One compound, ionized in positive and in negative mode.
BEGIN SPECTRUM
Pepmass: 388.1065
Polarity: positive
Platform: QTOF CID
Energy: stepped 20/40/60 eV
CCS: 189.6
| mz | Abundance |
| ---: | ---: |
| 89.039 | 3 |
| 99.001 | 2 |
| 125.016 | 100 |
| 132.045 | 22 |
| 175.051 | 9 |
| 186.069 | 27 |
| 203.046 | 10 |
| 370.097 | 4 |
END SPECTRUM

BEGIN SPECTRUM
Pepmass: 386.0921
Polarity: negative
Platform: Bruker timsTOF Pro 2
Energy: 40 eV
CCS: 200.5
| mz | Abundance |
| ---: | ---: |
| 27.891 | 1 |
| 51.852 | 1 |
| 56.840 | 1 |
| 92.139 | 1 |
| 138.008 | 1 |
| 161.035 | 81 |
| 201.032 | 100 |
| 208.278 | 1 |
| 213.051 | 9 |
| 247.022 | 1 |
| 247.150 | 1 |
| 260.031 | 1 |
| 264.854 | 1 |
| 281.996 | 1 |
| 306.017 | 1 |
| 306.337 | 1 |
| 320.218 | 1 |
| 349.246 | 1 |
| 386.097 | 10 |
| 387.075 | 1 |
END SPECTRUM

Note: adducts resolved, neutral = 387.0992 from 388.1065 as [M+H]+, 387.0994 from 386.0921 as [M-H]-.
1. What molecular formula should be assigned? C19H18ClN3O4
2. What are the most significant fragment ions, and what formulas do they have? from the [M-H]- precursor, 161.035 C8H5N2O2-
3. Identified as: N-[(4-chlorophenyl)methyl]-2-(2,4-dioxo-1,2,3,4-tetrahydroquinazolin-1-yl)-N-(2-hydroxyethyl)acetamide
4. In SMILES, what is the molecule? c1(CN(CCO)C(=O)Cn2c(=O)[nH]c(=O)c3ccccc32)ccc(Cl)cc1
